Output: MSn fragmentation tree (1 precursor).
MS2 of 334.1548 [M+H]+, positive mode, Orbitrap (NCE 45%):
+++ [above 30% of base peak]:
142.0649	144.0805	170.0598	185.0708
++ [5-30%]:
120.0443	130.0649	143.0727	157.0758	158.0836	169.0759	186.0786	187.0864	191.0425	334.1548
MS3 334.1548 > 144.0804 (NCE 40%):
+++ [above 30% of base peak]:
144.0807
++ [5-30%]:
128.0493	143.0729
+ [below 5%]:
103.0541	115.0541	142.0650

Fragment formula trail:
C20H20N3O2+ -(C10H10N2O2)-> C10H10N+
- Formula: C20H19N3O2
- Structure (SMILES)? c1c(C(=O)NN=Cc2ccccc2OCC)c(C)nc2ccccc12
- Record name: N'-(2-ethoxybenzylidene)-2-methyl-3-quinolinecarbohydrazide
